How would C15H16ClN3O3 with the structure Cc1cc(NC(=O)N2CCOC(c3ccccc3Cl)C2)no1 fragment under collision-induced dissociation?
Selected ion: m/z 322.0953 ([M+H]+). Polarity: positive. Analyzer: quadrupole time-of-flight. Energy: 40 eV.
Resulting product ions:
BEGIN PEAKS
125.0348 / 100.0 [C5H5N2O2+]
198.0686 / 89.0 [C10H13ClNO+]
130.0655 / 68.3 [C9H8N+]
144.0810 / 67.3 [C10H10N+]
180.0578 / 56.1 [C10H11ClN+]
154.0420 / 53.6 [C8H9ClN+]
125.0157 / 43.7 [C7H6Cl+]
118.0654 / 40.6 [C8H8N+]
END PEAKS
